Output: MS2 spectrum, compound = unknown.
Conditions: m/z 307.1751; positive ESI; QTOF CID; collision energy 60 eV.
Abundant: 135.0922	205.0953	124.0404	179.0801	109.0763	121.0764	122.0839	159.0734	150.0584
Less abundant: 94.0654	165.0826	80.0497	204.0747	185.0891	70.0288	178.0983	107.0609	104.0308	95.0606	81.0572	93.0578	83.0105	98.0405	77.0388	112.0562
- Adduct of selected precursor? [M+H]+
- What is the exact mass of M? 306.1667
- Precursor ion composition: C13H22F3N4O+
- Fragment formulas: 205.0953 C9H12F3N2+; 179.0801 C7H10F3N2+; 135.0922 C8H11N2+
- Give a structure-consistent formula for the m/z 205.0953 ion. C9H12F3N2+
- Proposed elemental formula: C13H21F3N4O
- RDBE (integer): 4
- Can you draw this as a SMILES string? CCN(C)C(=O)NC(C)c1c(C)nn(CC(F)(F)F)c1C
- Substance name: 1-{1-[3,5-dimethyl-1-(2,2,2-trifluoroethyl)-1H-pyrazol-4-yl]ethyl}-3-ethyl-3-methylurea
